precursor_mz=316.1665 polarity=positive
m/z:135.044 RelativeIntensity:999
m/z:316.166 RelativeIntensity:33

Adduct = [M+H]+
Candidate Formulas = C17H21N3O3 (+3.0 ppm), C12H22ClN7O (+5.7 ppm), C14H22F5NO (-9.3 ppm); 34 CHNOPSFCl formulas within 10 ppm
Formula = C17H21N3O3
Diagnostic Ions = 135.044 = methylenedioxybenzyl or methoxybenzoyl
Name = N-[(1,3-dioxaindan-5-yl)methyl]-2-(3,5-dimethyl-1H-pyrazol-1-yl)-N-ethylacetamide
Smiles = CCN(Cc1ccc2c(c1)OCO2)C(=O)Cn1nc(C)cc1C
Instrument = Bruker timsTOF Pro 2
Collision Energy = 20 eV
Ccs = 173.8
